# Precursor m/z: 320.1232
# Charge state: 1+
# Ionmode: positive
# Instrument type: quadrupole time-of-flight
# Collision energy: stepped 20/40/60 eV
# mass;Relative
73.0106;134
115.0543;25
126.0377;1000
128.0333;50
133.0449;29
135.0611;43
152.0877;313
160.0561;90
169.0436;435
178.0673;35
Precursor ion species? [M+H]+. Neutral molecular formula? C16H18FN3OS. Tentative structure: Cc1cnc(C(C)NC(=O)N2CCc3cc(F)ccc3C2)s1.
